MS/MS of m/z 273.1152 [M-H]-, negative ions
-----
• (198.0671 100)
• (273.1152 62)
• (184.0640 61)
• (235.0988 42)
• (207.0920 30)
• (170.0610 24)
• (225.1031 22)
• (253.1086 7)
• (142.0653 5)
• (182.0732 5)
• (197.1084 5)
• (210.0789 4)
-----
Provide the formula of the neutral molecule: C14H15FN4O. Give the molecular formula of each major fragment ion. 235.0988 C14H11N4-, 198.0671 C11H8N3O-, 170.0610 C11H8NO-. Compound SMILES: O=C(c1n[nH]nc1C)N(Cc1ccccc1F)C1CC1. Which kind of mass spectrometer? Bruker timsTOF Pro 2. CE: 20 eV. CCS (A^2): 165.0.
